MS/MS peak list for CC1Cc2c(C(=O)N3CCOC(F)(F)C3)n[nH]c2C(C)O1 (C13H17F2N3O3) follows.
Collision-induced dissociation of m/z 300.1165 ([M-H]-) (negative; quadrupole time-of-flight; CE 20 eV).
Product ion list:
• 260.104 , 1000 [C13H14N3O3-]
• 232.110 , 76
• 216.079 , 267
• 216.073 , 61
• 205.025 , 60
